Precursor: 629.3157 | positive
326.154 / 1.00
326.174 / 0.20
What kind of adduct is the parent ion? [2M+Na]+
Neutral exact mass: 303.1635
Which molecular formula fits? C18H22FNO2
Precursor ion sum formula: C36H44F2N2NaO4+
Instrument: Bruker timsTOF Pro 2
Energy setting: 60 eV
Collision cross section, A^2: 264.2
